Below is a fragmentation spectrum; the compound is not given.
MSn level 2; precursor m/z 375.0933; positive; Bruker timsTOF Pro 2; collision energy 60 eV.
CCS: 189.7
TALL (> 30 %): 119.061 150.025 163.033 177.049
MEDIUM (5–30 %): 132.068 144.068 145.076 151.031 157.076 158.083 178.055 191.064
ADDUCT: [M+H]+
FORMULA: C17H15FN4O3S
SMILES: CCn1c(SCC(=O)Nc2cc([N+](=O)[O-])ccc2F)nc2ccccc21
